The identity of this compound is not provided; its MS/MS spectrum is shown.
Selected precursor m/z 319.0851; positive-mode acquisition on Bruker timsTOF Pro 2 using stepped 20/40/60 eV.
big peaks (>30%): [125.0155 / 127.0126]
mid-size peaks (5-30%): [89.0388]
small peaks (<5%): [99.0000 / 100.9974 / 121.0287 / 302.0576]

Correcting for [M+H]+, the parent compound comes out at 319.0851 - 1.0073 = 318.0778 Da.
77 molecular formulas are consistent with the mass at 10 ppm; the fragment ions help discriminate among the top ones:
C11H12F2N4O5 +0.8 ppm, 100%
C16H15ClN2O3 +2.2 ppm, 100%
C14H14N4O3S -2.6 ppm, 100%
Tied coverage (C16H15ClN2O3 / C11H12F2N4O5). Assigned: C16H15ClN2O3 | +2.2 ppm | RDBE 10
Formulas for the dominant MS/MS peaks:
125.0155 C7H6Cl+, loss of C9H10N2O3; chlorobenzyl
89.0388 C7H5+, loss of C9H11ClN2O3
Which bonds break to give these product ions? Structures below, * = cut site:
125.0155 *Cc1cccc(Cl)c1
89.0388 *Cc1cccc(*)c1
Pretty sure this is NC(=O)c1ccccc1OCC(=O)NCc1cccc(Cl)c1 - formula checks out as C16H15ClN2O3.
